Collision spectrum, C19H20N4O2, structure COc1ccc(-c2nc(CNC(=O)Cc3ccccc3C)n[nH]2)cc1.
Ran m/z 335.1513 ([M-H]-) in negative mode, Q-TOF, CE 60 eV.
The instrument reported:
strong (>30%): 118.0297 188.0703
medium (5-30%): 130.0297 [C8H4NO-] 131.0377
weak (<5%): 172.0515 [C9H6N3O-]
CCS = 201.7
